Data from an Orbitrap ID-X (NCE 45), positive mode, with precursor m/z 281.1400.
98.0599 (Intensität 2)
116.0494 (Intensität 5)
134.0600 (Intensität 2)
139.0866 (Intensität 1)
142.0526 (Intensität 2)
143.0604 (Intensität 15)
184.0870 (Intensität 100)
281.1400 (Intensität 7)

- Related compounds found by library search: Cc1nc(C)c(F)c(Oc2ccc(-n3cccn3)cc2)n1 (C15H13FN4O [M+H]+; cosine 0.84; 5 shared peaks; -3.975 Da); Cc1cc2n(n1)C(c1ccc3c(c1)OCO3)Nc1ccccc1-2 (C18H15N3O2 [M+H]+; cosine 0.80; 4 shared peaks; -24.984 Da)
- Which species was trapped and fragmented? [M+H]+
- Which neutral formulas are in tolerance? C8H18ClFN8 (+0.1 ppm), C16H16N4O (+1.1 ppm), C12H21FO6 (+1.8 ppm), C14H21N2O2P (-4.8 ppm); 9 CHNOPSFCl formulas within 5 ppm
- Formula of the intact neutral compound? C16H16N4O
- SMILES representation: CCc1cc(Oc2ccc(-n3cccn3)cc2)nc(C)n1
